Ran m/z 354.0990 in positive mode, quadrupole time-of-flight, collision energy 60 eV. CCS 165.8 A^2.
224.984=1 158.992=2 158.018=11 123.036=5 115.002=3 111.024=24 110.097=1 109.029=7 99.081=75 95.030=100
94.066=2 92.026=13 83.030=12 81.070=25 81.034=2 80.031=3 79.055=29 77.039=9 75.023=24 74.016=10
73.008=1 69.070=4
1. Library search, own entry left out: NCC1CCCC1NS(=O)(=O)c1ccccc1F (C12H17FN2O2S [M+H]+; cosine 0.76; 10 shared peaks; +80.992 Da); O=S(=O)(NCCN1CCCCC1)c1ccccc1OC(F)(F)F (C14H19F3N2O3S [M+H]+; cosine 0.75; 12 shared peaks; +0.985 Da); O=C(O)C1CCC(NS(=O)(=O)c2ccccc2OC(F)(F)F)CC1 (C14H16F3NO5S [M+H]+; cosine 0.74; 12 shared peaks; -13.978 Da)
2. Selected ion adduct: [M+H]+
3. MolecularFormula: C14H18F3NO4S
4. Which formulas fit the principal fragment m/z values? 99.081 C6H11O+, 92.026 C6H4O+, 81.070 C6H9+, 79.055 C6H7+, 75.023 C6H3+
5. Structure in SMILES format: CN(CC1CCOCC1)S(=O)(=O)c1ccccc1OC(F)(F)F
6. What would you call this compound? N-methyl-N-[(oxan-4-yl)methyl]-2-(trifluoromethoxy)benzene-1-sulfonamide
